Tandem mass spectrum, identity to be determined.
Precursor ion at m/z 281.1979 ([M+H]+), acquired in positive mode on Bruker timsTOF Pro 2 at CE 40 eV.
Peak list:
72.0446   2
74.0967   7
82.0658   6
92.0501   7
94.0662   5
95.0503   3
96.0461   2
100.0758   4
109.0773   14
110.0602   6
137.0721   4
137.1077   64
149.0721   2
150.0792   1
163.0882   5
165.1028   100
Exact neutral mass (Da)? 280.1899
Calculated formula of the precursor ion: C14H25N4O2+
Main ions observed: 165.1028 C9H13N2O+; 163.0882 C9H11N2O+; 137.1077 C8H13N2+; 110.0602 C6H8NO+; 109.0773 C6H9N2+; 100.0758 C5H10NO+; 82.0658 C5H8N+; 74.0967 C4H12N+
How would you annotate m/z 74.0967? C4H12N+
To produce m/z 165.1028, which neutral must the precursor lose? C5H12N2O
Molecular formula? C14H24N4O2
Calculate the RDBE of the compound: 5
Functional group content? urea
Give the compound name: 1-[(5,6-diethyl-3-oxo-2,3-dihydropyridazin-4-yl)methyl]-3,3-diethylurea
Structure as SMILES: CCc1n[nH]c(=O)c(CNC(=O)N(CC)CC)c1CC
